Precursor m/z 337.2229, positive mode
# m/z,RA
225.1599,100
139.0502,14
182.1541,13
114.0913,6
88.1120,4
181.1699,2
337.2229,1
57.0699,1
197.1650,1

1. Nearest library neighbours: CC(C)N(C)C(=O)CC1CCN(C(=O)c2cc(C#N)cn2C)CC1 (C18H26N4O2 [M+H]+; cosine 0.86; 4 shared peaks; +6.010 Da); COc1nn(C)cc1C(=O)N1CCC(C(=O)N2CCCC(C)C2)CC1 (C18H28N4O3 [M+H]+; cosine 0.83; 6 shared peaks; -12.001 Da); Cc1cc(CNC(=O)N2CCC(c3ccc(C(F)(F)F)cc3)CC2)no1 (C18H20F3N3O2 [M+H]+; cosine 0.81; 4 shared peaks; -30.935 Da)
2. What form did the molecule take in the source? [M+H]+
3. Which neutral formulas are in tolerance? C17H36O2S2 (-0.1 ppm), C11H29N8O2P (+1.5 ppm), C17H28N4O3 (-1.5 ppm), C10H25FN10O2 (+3.0 ppm); 10 CHNOPSFCl formulas within 5 ppm
4. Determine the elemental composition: C17H28N4O3
5. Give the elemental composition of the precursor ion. C17H29N4O3+
6. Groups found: amide; piperidine; imidazole
7. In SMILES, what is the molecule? CCCCN(C)C(=O)C1CCN(C(=O)c2cn(C)c(=O)n2C)CC1
8. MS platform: Orbitrap ID-X
9. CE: NCE 20
